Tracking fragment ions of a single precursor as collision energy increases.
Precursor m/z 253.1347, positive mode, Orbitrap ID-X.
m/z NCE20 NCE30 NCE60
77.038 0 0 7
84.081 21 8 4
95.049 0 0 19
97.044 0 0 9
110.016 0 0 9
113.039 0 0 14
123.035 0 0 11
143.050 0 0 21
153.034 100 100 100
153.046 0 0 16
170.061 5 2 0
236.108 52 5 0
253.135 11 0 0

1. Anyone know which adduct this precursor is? [M+H]+
2. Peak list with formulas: 236.108 C13H15FNO2+, 153.034 C8H6FO2+, 113.039 C6H6FO+, 95.049 C6H7O+, 84.081 C5H10N+
3. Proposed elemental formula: C13H17FN2O2
4. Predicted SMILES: COc1ccc(C(=O)NCC2(CN)CC2)cc1F
